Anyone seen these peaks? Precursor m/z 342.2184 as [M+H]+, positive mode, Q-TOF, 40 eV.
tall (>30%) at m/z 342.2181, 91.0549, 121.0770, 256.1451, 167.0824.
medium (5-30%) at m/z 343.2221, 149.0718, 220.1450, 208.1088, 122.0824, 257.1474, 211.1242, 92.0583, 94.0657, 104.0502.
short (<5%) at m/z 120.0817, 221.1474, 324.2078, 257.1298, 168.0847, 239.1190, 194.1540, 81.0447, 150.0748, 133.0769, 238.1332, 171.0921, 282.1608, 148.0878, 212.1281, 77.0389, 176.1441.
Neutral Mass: 341.2103
Precursor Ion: C20H28N3O2+
Fragments: 256.1451 C15H18N3O+, 220.1450 C12H18N3O+, 149.0718 C8H9N2O+, 121.0770 C7H9N2+, 91.0549 C7H7+
Diagnostic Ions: 91.0549 = benzyl/tropylium
Formula: C20H27N3O2
Rdbe: 9
Groups: amide; alcohol; benzene ring; imidazole
Smiles: CC(C)C(CO)N(Cc1ccccc1)C(=O)C1CCn2cncc2C1
